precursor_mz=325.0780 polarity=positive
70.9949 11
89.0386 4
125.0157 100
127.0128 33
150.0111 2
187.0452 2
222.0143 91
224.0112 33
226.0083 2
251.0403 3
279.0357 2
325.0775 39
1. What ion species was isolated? [M+H]+
2. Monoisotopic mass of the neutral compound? 324.0699
3. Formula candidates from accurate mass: C10H14F2N4O4S (+1.1 ppm), C15H17ClN2O2S (+2.5 ppm), C7H15F3N4O5S (-2.5 ppm), C9H12N10S2 (+6.0 ppm), C8H14ClFN8OS (+7.2 ppm); 94 CHNOPSFCl formulas within 10 ppm
4. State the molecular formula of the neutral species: C15H17ClN2O2S
5. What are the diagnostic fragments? 125.0157 = chlorobenzyl
6. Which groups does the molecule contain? amide, benzene ring, thiazole, aryl chloride
7. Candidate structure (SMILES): CCOCC(=O)NCc1csc(Cc2ccc(Cl)cc2)n1
8. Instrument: Bruker timsTOF Pro 2
9. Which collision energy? 20/40/60 eV combined
10. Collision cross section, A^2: 175.4
